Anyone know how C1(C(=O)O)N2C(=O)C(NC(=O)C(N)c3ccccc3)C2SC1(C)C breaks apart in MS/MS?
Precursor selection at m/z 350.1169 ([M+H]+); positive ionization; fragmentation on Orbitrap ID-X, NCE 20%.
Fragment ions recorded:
106.0648/100 C7H8N+|192.0475/33 C10H10NOS+|160.0424/29 C6H10NO2S+|174.0548/26 C10H8NO2+|70.0648/5 C4H8N+|211.0713/5 C9H11N2O4+|164.0527/4|114.0005/3 C4H4NOS+|350.1165/2 C16H20N3O4S+|305.0956/2 C15H17N2O3S+
